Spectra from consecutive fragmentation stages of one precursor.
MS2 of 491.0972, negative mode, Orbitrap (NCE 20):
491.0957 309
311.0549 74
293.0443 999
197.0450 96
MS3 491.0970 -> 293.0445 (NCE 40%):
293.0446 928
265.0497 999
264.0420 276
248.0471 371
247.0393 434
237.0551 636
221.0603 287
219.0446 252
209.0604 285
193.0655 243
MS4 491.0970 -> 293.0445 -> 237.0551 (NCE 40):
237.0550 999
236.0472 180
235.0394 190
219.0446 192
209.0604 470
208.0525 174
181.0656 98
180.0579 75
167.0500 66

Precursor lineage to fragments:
C26H19O10- -(C9H10O5)-> C17H9O5- -(C2O2)-> C15H9O3-
ADDUCT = [M-H]-
FORMULA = C26H20O10
SMILES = O=C(C=Cc1ccc(O)c2oc(-c3ccc(O)c(O)c3)cc12)OC(Cc1ccc(O)c(O)c1)C(=O)O
NAME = Salvianolic acid C
